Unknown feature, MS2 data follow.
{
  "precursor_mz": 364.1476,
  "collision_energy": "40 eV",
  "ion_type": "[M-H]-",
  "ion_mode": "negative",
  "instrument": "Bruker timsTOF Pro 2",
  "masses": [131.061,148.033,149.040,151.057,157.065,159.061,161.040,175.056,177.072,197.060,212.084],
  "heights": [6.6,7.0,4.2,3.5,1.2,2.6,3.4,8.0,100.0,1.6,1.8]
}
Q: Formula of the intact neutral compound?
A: C21H20FN3O2
Q: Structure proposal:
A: C1(C(=O)NCc2nc3ccccc3n2C)CC12CCOc1ccc(F)cc12
